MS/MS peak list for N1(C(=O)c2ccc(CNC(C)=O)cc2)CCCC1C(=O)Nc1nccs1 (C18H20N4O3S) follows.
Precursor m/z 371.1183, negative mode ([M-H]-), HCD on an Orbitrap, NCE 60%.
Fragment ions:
41.014 7
41.998 12 CNO-
57.975 11
58.029 8 C2H4NO-
65.014 23
68.002 6
71.991 8
97.994 29 C3H2N2S-
99.002 100 C3H3N2S-
138.067 32
148.076 9 C9H10NO-
196.054 6
313.130 80
